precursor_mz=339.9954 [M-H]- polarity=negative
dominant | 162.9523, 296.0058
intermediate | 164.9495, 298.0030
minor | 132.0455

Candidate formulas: C15H10Cl2FNO3 (+1.5 ppm), C20H5FNO2P (-4.4 ppm), C12H9ClF4NO2P (+9.2 ppm); 110 CHNOPSFCl formulas within 10 ppm. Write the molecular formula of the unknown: C15H10Cl2FNO3. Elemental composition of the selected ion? C15H9Cl2FNO3-. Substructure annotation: carboxylic acid; amide; benzene ring; aryl fluoride; aryl chloride. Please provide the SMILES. O=C(O)Cc1ccccc1NC(=O)c1cc(F)c(Cl)cc1Cl. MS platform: Bruker timsTOF Pro 2. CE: 20 eV. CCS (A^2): 172.8.
